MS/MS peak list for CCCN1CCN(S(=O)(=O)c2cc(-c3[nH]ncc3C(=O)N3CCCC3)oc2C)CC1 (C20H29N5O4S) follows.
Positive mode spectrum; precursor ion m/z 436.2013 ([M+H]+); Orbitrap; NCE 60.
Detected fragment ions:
Mass | 56.049 | 70.065 | 72.081 | 84.081 | 86.096 | 99.091 | 125.107 | 127.123
Relative intensity | 7 | 13 | 33 | 11 | 24 | 100 | 8 | 13
